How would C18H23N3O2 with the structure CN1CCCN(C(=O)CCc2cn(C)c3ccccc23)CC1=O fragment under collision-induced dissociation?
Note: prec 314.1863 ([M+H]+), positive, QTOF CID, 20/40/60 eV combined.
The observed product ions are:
STRONG, over 30% at m/z 144.081 [C10H10N+].
MEDIUM, 5 to 30% at m/z 129.103 [C6H13N2O+] 314.186 [C18H24N3O2+] 186.092 [C12H12NO+] 143.074 [C10H9N+].
WEAK, up to 5% at m/z 101.107 [C5H13N2+] 128.050 [C9H6N+] 103.054 77.039 [C6H5+] 117.066.
